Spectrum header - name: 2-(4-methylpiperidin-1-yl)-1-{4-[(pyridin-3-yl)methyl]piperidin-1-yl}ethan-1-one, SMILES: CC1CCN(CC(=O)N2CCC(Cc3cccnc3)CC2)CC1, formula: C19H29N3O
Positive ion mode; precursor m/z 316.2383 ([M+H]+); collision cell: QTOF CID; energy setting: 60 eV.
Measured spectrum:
m/e | Abund | ion
--- | --- | ---
69.071 | 10 | C5H9+
70.066 | 32 | C4H8N+
112.113 | 100 | C7H14N+
